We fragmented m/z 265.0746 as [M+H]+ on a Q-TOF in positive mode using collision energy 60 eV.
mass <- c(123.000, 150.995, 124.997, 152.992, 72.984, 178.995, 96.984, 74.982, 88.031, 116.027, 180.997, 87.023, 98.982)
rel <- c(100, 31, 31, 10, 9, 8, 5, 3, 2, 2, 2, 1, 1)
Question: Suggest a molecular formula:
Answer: C13H13ClN2O2
Question: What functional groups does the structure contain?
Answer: amide, primary amine, benzene ring, pyrrolidine, furan, aryl chloride
Question: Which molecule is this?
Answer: 1-(7-chloro-1-benzofuran-4-carbonyl)pyrrolidin-3-amine
Question: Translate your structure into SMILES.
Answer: NC1CCN(C(=O)c2ccc(Cl)c3occc23)C1
